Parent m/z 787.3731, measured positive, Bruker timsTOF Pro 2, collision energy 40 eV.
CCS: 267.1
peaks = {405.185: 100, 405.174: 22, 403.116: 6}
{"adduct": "[2M+Na]+", "neutral_mass": "382.1929", "formula": "C17H24F2N6O2"}
